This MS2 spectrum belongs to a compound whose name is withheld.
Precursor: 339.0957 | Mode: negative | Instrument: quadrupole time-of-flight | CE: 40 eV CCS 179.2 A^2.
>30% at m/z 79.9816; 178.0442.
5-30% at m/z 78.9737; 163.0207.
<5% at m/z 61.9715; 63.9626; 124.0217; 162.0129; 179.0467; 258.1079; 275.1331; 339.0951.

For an [M-H]- ion, the uncharged species has mass 339.0957 + 1.0073 = 340.1030 Da.
formula_candidates=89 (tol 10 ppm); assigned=C14H20N4O2S2; error=+0.6 ppm; rdbe=7
Here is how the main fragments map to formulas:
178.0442 C8H8N3S-, loss of C6H11NO2S
162.0129 C7H4N3S-, loss of C7H15NO2S
79.9816 H2NO2S-, loss of C14H17N3S
78.9737 HNO2S-, loss of C14H18N3S
Each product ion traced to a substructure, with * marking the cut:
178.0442 *Nc1ncnc2sc(CC)cc12
162.0129 *Cc1cc2c(N*)ncnc2s1
79.9816 *S(N)(=O)=O
78.9737 *S(N)(=O)=O
Verdict: CCc1cc2c(NC3CCC(CS(N)(=O)=O)C3)ncnc2s1 (formula C14H20N4O2S2).
